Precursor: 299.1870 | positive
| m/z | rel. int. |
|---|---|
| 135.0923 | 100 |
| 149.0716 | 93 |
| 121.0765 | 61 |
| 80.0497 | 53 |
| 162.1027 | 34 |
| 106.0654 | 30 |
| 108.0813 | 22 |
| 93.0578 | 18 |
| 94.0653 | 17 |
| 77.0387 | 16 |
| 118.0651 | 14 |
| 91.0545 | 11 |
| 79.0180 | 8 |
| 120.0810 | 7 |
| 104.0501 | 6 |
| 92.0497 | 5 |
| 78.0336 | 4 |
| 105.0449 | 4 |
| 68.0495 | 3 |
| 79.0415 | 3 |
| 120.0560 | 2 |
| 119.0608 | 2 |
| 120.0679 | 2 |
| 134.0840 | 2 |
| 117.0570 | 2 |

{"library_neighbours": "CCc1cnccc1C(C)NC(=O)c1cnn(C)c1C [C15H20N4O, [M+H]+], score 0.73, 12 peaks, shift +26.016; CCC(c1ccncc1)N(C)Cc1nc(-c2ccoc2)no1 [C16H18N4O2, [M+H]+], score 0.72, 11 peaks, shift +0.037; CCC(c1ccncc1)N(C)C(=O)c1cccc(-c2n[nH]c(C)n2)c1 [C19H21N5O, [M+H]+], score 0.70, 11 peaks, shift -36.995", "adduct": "[M+H]+", "neutral_mass": "298.1794", "candidate_formulas": "C9H24ClFN8 (+0.3 ppm), C17H22N4O (+1.2 ppm), C14H23FN4O2 (-2.6 ppm), C13H28ClFN2O2 (-8.8 ppm), C10H27N4O4P (+9.2 ppm); 17 CHNOPSFCl formulas within 10 ppm", "formula": "C17H22N4O", "smiles": "CCC(c1ccncc1)N(C)C(=O)c1cc2n(n1)CCCC2", "instrument": "Bruker timsTOF Pro 2", "collision_energy": "60 eV", "ccs": "179.6"}
